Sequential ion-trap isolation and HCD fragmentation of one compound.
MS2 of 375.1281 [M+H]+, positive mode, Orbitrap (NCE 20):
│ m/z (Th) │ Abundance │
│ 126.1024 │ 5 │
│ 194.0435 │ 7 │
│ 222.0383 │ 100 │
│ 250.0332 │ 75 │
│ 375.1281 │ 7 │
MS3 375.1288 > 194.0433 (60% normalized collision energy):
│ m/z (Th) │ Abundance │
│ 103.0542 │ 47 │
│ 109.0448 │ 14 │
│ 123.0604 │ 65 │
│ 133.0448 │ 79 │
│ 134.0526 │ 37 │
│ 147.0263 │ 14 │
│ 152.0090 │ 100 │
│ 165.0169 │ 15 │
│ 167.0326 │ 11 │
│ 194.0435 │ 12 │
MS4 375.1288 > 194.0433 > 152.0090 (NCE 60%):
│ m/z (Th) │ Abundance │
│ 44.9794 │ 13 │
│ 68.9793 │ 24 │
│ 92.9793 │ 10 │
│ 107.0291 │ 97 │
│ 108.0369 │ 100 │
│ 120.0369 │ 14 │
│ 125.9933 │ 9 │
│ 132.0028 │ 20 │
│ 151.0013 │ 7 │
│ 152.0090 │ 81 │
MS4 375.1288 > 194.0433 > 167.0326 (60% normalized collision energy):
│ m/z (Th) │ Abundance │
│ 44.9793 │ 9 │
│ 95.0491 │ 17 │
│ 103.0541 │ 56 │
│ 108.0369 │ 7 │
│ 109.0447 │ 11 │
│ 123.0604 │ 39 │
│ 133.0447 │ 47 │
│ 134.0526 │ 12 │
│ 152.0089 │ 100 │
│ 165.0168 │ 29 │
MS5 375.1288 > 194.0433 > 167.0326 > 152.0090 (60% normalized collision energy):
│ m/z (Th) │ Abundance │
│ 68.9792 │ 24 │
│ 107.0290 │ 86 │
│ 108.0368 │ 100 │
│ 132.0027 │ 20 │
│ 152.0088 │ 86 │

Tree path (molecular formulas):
C18H20FN4O2S+ -(C8H11N3O2)-> C10H9FNS+ -(C2H4N)-> C8H5FS+
C18H20FN4O2S+ -(C8H11N3O2)-> C10H9FNS+ -(CHN)-> C9H8FS+ -(CH3)-> C8H5FS+
Anyone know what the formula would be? C18H19FN4O2S
Top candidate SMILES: CCc1nn(C)cc1NC(=O)Cn1c(-c2ccc(F)cc2)c(C)sc1=O
